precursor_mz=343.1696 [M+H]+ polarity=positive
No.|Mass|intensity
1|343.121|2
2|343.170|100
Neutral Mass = 342.1627
Candidate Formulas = C9H26N8O2S2 (+0.9 ppm), C17H22N6S (-1.0 ppm), C16H26N2O4S (+2.9 ppm), C19H23ClN4 (+3.5 ppm), C14H29ClFN2O2P (-4.7 ppm); 27 CHNOPSFCl formulas within 5 ppm
Formula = C17H22N6S
Precursor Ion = C17H23N6S+
Instrument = Orbitrap ID-X
Collision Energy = 20% (normalized)
